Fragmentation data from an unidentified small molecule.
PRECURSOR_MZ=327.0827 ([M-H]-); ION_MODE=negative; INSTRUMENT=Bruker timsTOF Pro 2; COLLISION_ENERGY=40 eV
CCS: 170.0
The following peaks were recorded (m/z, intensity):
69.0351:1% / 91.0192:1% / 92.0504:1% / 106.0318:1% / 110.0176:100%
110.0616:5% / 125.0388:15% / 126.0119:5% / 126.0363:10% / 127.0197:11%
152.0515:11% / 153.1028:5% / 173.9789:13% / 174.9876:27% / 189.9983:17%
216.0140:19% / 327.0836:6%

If [M-H]- is correct, the neutral compound is 327.0827 + 1.0073 = 328.0900 Da.
Against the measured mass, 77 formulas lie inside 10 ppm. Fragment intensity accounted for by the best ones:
C13H15F2N4O2P -0.3 ppm, 100%
C14H17FN2O4S +2.0 ppm, 100%
C7H12ClF3N10 +3.9 ppm, 100%
Equal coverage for C14H17FN2O4S and C7H12ClF3N10 in the MS/MS; the formula we report is C14H17FN2O4S (+2.0 ppm, RDBE 7).
So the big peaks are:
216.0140 C8H7FNO3S-, loss of C6H9NO
189.9983 C6H5FNO3S-, loss of C8H11NO
174.9876 C6H4FO3S-, loss of C8H12N2O
173.9789 C6H3FO3S-, loss of C8H13N2O
153.1028 C8H13N2O-, loss of C6H3FO3S
110.0616 C6H8NO-, loss of C8H8FNO3S
110.0176 C6H3FO-, loss of C8H13N2O3S
Each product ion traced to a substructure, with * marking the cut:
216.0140 *C(C)NS(=O)(=O)c1cc(O)cc(F)c1
189.9983 *NS(=O)(=O)c1cc(O)cc(F)c1
174.9876 *S(=O)(=O)c1cc(O)cc(F)c1
173.9789 *S(=O)(=O)c1cc(O)cc(F)c1
The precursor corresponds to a C14H17FN2O4S species with structure o1nc(C)c(CC(C)NS(=O)(=O)c2cc(O)cc(F)c2)c1C.
